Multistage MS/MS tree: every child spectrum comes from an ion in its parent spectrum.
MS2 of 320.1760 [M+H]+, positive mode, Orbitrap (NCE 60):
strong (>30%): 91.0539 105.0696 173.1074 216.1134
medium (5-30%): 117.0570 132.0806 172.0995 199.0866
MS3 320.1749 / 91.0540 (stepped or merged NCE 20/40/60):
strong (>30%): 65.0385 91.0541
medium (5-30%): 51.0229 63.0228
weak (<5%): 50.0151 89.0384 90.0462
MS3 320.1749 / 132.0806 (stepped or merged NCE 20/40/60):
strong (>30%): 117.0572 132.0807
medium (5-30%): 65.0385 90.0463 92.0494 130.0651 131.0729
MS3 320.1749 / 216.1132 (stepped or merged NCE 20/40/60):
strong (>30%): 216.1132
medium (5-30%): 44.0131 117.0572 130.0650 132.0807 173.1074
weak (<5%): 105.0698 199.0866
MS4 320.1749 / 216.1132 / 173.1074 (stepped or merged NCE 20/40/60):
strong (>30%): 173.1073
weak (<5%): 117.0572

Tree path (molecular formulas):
C20H22N3O+, minus C13H15N3O gives C7H7+
C20H22N3O+, minus C11H12N2O gives C9H10N+
C20H22N3O+, minus C8H8 gives C12H14N3O+, minus CHNO gives C11H13N2+
From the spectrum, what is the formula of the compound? C20H21N3O. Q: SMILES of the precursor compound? Cc1cc(C)n(-c2ccc(C(=O)NC(C)c3ccccc3)cc2)n1.
